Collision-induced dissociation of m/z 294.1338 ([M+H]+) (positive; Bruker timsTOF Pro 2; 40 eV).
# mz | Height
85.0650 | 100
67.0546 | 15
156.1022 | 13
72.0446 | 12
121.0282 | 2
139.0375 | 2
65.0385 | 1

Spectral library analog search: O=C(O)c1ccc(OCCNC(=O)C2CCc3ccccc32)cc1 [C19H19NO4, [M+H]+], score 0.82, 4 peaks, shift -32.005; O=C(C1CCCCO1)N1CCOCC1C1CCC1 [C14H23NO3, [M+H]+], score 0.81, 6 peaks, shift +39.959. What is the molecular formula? C15H19NO5. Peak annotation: 156.1022 C8H14NO2+; 85.0650 C5H9O+; 72.0446 C3H6NO+; 67.0546 C5H7+. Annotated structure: O=C(O)c1ccc(OCCNC(=O)C2CCCCO2)cc1.
